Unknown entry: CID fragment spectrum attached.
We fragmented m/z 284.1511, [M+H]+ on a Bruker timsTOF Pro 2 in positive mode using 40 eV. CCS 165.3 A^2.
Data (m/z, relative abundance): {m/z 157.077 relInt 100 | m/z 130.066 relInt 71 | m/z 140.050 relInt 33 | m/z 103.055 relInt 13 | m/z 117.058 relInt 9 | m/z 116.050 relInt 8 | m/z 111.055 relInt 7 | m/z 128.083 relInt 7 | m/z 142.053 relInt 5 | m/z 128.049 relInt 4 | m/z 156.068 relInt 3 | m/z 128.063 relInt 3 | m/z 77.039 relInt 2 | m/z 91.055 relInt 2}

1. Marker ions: 77.039 = phenyl
2. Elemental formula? C15H17N5O
3. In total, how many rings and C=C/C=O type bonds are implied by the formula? 10
4. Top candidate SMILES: CCCc1nnc(NCc2c[nH]nc2-c2ccccc2)o1
